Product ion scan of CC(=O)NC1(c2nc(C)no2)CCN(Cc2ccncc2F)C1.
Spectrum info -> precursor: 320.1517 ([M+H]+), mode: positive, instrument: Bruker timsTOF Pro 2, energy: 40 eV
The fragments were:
strong (>30%): 194.110
medium (5-30%): 83.025 110.042 112.056 139.067 164.083 177.083 261.115
Ion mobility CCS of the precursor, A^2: 173.2
